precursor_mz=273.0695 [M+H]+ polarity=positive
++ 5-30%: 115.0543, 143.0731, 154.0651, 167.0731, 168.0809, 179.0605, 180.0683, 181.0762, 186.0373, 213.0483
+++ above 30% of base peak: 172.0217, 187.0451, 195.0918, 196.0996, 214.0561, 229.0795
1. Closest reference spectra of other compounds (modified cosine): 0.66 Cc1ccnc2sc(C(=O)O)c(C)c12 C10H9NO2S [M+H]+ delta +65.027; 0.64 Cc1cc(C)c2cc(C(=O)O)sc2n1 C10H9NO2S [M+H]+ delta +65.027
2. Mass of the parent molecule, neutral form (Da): 272.0619
3. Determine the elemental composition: C14H12N2O2S
4. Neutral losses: CO2 (carbon dioxide) to 229.0795
5. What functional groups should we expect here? carboxylic acid; pyridine; thiophene
6. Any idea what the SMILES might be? Cc1cc(C)c2c(-n3cccc3)c(C(=O)O)sc2n1
7. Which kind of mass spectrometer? Orbitrap ID-X, MSn scans merged into one pseudo-MS2
8. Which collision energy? stepped or merged NCE 20/30/40/60
